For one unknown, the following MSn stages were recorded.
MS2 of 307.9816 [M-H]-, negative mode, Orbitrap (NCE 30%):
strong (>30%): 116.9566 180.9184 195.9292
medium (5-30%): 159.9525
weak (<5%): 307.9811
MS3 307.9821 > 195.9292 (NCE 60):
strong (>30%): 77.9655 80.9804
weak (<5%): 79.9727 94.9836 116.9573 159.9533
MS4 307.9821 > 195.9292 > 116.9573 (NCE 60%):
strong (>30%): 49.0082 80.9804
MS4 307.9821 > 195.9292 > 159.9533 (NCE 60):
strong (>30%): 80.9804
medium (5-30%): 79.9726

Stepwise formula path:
C10H11ClNO4S2- -(C6H8O2)-> C4H3ClNO2S2- -(HNO2S)-> C4H2ClS-
C10H11ClNO4S2- -(C6H8O2)-> C4H3ClNO2S2- -(ClH)-> C4H2NO2S2-
- Elemental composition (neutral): C10H12ClNO4S2
- Propose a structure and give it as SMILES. O=C(O)C1(NS(=O)(=O)c2ccc(Cl)s2)CCCC1
- Which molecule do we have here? 1-(5-chlorothiophene-2-sulfonamido)cyclopentane-1-carboxylic acid
